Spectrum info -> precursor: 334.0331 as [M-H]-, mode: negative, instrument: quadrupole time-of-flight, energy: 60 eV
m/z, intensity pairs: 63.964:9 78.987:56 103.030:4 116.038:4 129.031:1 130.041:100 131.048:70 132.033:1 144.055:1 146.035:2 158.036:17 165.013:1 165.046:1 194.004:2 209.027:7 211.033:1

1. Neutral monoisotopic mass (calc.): 335.0398
2. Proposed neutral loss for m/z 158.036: C6H8O2S2
3. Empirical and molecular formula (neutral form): C14H13N3O3S2
4. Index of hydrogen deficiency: 10
5. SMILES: Cc1cscc1-c1nc(-c2ccc(NS(C)(=O)=O)cc2)no1
